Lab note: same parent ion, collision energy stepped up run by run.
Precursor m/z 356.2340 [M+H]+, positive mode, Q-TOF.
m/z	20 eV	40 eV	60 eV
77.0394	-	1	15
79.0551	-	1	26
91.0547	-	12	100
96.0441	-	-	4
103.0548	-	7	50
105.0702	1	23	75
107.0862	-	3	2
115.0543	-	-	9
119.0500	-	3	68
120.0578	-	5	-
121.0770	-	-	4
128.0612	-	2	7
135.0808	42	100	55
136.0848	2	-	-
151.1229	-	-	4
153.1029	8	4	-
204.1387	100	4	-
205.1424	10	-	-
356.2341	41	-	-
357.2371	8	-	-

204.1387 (C13H18NO+) rules the low-energy spectrum, and 91.0547 (C7H7+) rules the high-energy one.
What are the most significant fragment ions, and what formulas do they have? 204.1387 C13H18NO+, 135.0808 C9H11O+, 119.0500 C8H7O+, 105.0702 C8H9+, 103.0548 C8H7+, 91.0547 C7H7+, 79.0551 C6H7+, 77.0394 C6H5+. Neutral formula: C21H29N3O2. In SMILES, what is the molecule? COCc1ccc(CN2CCC(Oc3ccnc(CN(C)C)c3)C2)cc1.
